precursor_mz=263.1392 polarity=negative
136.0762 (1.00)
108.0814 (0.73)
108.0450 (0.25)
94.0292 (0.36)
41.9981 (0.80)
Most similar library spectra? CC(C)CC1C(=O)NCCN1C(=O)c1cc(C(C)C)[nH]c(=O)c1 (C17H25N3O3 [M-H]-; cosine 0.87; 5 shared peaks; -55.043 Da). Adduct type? [M-H]-. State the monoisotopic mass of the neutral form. 264.1474. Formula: C14H20N2O3. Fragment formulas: 136.0762 C8H10NO-, 108.0814 C7H10N-, 41.9981 CNO-. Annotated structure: CC(C)c1cc(C(=O)NC2(C)CCOC2)cc(=O)[nH]1. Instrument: Orbitrap ID-X. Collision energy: NCE 60%.
